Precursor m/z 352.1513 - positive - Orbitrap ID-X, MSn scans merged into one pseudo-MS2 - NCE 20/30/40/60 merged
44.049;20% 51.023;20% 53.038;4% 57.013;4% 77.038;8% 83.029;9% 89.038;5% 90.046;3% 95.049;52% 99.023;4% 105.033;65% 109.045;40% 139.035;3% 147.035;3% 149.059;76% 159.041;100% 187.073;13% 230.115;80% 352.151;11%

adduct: [M+H]+
formula: C19H20F3NO2
fragments: 230.115 C12H15F3N+; 159.041 C8H6F3+; 149.059 C9H9O2+; 109.045 C7H6F+; 105.033 C7H5O+; 95.049 C6H7O+; 51.023 C4H3+; 44.049 C2H6N+
rdbe: 9
smiles: CC(Cc1cccc(C(F)(F)F)c1)NCCOC(=O)c1ccccc1
name: benfluorex
